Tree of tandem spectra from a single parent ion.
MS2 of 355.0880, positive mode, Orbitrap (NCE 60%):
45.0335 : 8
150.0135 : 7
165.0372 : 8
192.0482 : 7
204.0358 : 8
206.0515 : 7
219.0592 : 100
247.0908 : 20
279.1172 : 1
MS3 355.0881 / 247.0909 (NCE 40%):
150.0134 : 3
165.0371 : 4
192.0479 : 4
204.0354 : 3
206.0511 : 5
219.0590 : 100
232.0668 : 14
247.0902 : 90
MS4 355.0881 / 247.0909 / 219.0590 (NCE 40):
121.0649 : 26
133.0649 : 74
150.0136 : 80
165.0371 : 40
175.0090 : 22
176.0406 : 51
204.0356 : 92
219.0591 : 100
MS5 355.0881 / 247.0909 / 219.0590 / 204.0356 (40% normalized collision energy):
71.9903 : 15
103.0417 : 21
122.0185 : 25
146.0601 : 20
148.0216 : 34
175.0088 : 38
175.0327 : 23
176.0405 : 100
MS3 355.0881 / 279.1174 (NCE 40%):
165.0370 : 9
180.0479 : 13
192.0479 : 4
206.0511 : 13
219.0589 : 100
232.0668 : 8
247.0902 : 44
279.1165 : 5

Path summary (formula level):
C16H20ClN2O3S+, minus C3H5ClO2 gives C13H15N2OS+, minus C2H4 gives C11H11N2OS+, minus CH3 gives C10H8N2OS+
C16H20ClN2O3S+, minus C2HClO gives C14H19N2O2S+
So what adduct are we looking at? [M+H]+. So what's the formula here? C16H19ClN2O3S. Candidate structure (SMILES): COCCCN(C(=O)CCl)c1nc(-c2ccc(OC)cc2)cs1.
